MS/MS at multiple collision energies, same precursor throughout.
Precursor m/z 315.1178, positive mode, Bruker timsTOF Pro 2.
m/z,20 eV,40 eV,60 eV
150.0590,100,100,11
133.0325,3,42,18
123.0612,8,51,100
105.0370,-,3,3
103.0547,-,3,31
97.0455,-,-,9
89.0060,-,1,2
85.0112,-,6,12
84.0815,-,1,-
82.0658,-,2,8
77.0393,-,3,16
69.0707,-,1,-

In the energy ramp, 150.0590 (C5H12NO2S+) starts as the base peak and 123.0612 (C8H8F+) ends as it.
{"adduct": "[M+H]+", "fragments": "150.0590 C5H12NO2S+, 133.0325 C5H9O2S+, 123.0612 C8H8F+, 103.0547 C8H7+, 85.0112 C4H5S+", "formula": "C14H19FN2O3S", "smiles": "Cc1ccc(CNC(=O)NCC2CCCS2(=O)=O)cc1F"}
